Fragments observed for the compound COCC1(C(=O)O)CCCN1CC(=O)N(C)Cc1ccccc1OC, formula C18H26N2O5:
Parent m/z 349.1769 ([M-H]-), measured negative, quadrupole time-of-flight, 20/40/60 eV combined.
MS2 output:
| 质荷比 | 相对强度 |
| :--- | :--- |
| 106.043 | 7 |
| 120.045 | 9 |
| 134.061 | 16 |
| 170.083 | 22 |
| 198.077 | 10 |
| 258.136 | 11 |
| 273.161 | 16 |
| 349.178 | 100 |
